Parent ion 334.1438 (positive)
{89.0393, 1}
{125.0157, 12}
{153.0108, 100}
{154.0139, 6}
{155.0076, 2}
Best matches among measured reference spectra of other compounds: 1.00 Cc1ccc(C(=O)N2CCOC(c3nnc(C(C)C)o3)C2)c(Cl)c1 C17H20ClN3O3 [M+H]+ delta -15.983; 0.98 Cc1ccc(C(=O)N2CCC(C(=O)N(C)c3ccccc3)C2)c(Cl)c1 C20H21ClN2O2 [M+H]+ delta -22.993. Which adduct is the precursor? [M+H]+. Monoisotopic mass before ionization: 333.1356. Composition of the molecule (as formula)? C16H20ClN5O. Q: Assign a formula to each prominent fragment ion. 153.0108 C8H6ClO+, 125.0157 C7H6Cl+. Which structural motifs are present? amide; benzene ring; piperidine; aryl chloride. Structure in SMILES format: Cc1ccc(C(=O)N2CCC(c3nc(=N)n(C)[nH]3)CC2)c(Cl)c1. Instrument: Bruker timsTOF Pro 2. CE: 40 eV. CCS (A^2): 174.8.
